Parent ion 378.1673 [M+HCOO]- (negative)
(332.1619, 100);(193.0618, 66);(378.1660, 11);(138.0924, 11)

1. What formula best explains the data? C17H23N3O4
2. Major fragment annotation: 332.1619 C17H22N3O4-; 193.0618 C9H9N2O3-; 138.0924 C8H12NO-
3. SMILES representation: CC(C)(C)N1CC(NC(=O)NCc2ccc3c(c2)OCO3)CC1=O
4. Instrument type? Bruker timsTOF Pro 2
5. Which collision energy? 20/40/60 eV combined
6. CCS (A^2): 198.3
